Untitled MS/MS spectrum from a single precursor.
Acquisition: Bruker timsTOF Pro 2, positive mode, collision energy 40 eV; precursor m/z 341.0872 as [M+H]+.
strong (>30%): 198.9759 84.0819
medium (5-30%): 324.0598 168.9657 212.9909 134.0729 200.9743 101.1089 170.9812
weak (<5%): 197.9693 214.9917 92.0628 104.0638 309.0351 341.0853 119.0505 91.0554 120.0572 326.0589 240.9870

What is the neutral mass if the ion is [M+H]+? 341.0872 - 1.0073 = 340.0799 Da.
Allowing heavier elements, C15H21BrN2O2 fits at +3.8 ppm (RDBE 6).
Candidate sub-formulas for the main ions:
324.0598 C15H19BrNO2+, loss of ammonia (H3N)
212.9909 C9H10BrO+, loss of C6H12N2O
198.9759 C8H8BrO+, loss of C7H14N2O
197.9693 C8H7BrO+, loss of C7H15N2O
170.9812 C7H8Br+, loss of C8H14N2O2
168.9657 C7H6Br+, loss of C8H16N2O2
134.0729 C9H10O+, loss of C6H12BrN2O
101.1089 C5H13N2+, loss of C10H9BrO2
84.0819 C5H10N+, loss of C10H12BrNO2
Parts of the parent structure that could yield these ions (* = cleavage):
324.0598 *CC1CCCN1C(=O)CCc1cc(Br)ccc1OC
212.9909 *CCc1cc(Br)ccc1OC
198.9759 *Cc1cc(Br)ccc1OC
197.9693 *Cc1cc(Br)ccc1OC
So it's COc1ccc(Br)cc1CCC(=O)N1CCCC1CN, which fits C15H21BrN2O2.
No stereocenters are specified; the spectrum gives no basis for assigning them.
